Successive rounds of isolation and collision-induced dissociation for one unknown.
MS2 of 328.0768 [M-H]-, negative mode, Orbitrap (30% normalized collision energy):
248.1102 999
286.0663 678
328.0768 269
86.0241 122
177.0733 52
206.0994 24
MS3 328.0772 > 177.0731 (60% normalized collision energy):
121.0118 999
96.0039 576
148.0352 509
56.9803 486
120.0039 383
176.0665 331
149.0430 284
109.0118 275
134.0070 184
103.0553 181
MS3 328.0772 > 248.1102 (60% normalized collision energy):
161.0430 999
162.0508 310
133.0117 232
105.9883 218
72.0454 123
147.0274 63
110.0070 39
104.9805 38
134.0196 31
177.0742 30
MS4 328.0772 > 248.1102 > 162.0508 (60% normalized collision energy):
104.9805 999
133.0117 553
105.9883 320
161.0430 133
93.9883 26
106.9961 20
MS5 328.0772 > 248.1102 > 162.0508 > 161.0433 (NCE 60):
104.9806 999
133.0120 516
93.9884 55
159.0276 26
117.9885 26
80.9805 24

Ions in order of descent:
C15H19ClNO3S- -(C4H6ClNO3)-> C11H13S-
C15H19ClNO3S- -(CHClO2)-> C14H18NOS- -(C4H8NO)-> C10H10S- -(H)-> C10H9S-
Question: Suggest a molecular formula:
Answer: C15H20ClNO3S
Question: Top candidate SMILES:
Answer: CC(=O)N(CC(=O)O)CC1(c2ccc(Cl)s2)CCCCC1
Question: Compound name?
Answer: (acetyl{[1-(5-chloro-2-thienyl)cyclohexyl]methyl}amino)acetic acid
